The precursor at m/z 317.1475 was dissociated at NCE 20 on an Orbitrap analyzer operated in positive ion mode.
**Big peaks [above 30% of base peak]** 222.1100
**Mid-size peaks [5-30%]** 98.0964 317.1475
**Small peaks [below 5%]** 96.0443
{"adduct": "[M+H]+", "candidate_formulas": "C10H25N2O7P (+0.9 ppm), C15H19F3N2O2 (+1.1 ppm), C20H22ClF (+2.6 ppm), C11H21N6O3P (-3.3 ppm); 23 CHNOPSFCl formulas within 5 ppm", "formula": "C15H19F3N2O2", "smiles": "O=C(CCC(F)(F)F)N1CCCC(COc2ccncc2)C1"}
